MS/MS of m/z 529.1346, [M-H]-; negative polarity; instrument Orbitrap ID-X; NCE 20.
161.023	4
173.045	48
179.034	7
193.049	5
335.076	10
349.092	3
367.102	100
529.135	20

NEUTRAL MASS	530.1424
FORMULA	C26H26O12
DIAGNOSTIC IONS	179.034 = caffeate
RDBE	14
CLASS	Organic oxygen compounds / Organooxygen compounds
NP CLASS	Shikimates and Phenylpropanoids > Phenylpropanoids (C6-C3) > Cinnamic acids and derivatives
NAME	4-Caffeoyl-5-feruloylquinic acid
SMILES	COc1cc(C=CC(=O)OC2CC(O)(C(=O)O)CC(O)C2OC(=O)C=Cc2ccc(O)c(O)c2)ccc1O
MAIN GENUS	Coffea
